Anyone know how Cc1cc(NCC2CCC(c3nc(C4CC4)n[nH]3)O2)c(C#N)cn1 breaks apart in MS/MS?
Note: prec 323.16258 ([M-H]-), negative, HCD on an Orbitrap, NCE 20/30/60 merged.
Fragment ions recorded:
117.04543 (118)
131.06087 (30)
132.05648 (360)
134.07217 (93)
136.05146 (67)
147.07956 (35)
148.08780 (583)
158.07217 (52)
174.06711 (394)
196.08790 (45)
305.15180 (85)
323.16203 (1000)
